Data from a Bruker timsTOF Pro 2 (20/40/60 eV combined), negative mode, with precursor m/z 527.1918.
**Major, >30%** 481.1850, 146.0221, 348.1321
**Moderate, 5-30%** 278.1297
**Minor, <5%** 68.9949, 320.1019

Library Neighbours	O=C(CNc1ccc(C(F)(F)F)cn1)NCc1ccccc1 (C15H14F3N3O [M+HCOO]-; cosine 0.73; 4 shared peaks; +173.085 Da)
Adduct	[M+HCOO]-
Formula	C26H25F3N4O2
Fragments	481.1850 C26H24F3N4O2-; 278.1297 C17H16N3O-; 146.0221 C6H3F3N-
Smiles	O=C(NCc1ccccc1)C(c1ccccc1)N1CCN(C(=O)c2cccnc2C(F)(F)F)CC1
